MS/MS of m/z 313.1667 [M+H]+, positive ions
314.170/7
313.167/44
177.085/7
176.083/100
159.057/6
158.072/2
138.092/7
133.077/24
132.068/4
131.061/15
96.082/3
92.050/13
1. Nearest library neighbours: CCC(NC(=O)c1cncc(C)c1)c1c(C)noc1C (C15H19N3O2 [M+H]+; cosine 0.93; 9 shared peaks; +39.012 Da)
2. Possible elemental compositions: C17H20N4O2 (+2.6 ppm), C15H25N2O3P (-2.7 ppm), C17H28OS2 (+4.1 ppm), C14H26F2O3S (+7.5 ppm); 31 CHNOPSFCl formulas within 10 ppm
3. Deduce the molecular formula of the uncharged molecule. C17H20N4O2
4. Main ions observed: 176.083 C9H10N3O+, 159.057 C9H7N2O+, 138.092 C8H12NO+, 133.077 C8H9N2+, 131.061 C8H7N2+, 92.050 C6H6N+
5. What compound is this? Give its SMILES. Cc1noc(C)c1C(C)(C)NC(=O)c1ccc2c(c1)ncn2C
6. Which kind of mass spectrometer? Bruker timsTOF Pro 2
7. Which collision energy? stepped 20/40/60 eV
8. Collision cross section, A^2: 183.9
